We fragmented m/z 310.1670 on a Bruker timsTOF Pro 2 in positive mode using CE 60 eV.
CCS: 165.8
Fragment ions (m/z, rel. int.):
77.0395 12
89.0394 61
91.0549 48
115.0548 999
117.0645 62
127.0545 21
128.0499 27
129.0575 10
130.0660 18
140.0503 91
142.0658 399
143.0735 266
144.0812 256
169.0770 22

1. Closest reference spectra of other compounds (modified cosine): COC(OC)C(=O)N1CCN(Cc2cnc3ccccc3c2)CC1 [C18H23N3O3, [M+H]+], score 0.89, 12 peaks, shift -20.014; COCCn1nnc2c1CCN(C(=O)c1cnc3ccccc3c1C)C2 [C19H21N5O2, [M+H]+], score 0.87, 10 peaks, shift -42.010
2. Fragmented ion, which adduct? [M+H]+
3. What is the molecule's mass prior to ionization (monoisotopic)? 309.1590
4. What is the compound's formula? C17H19N5O
5. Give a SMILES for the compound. c1ccc2ncc(CN3CCOC(Cn4ccnn4)C3)cc2c1
